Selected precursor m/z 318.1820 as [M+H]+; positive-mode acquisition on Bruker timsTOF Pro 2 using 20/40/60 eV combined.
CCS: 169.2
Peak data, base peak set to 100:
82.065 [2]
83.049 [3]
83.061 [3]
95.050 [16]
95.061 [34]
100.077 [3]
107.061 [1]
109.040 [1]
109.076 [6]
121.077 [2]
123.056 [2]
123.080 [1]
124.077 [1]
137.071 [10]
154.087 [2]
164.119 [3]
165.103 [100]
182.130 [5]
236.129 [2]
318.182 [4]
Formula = C17H23N3O3
Smiles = Cc1ccc(CCC(=O)NC2CCCOC2c2cnn(C)c2)o1
Name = N-[(2R,3S)-2-(1-methyl-1H-pyrazol-4-yl)oxan-3-yl]-3-(5-methylfuran-2-yl)propanamide
